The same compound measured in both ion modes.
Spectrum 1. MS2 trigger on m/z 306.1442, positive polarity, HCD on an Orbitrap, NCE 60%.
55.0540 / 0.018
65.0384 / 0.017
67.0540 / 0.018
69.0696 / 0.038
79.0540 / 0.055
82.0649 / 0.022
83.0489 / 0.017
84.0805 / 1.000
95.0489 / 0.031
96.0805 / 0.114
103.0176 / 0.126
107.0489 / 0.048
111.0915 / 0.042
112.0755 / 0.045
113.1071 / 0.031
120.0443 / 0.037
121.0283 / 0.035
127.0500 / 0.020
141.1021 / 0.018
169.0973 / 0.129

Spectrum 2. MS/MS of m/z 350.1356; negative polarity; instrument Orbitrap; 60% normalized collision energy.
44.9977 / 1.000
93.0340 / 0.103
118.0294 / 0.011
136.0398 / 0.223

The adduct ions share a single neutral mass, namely 305.1369 from 306.1442 as [M+H]+, 305.1374 from 350.1356 as [M+HCOO]-.
Formula	C15H19N3O4
Fragments	from the [M+H]+ precursor, 169.0973 C8H13N2O2+; 103.0176 C7H3O+; 96.0805 C6H10N+; 84.0805 C5H10N+; 79.0540 C6H7+
Smiles	CC1CCNC(=O)C1NC(=O)COc1ccc(C(N)=O)cc1
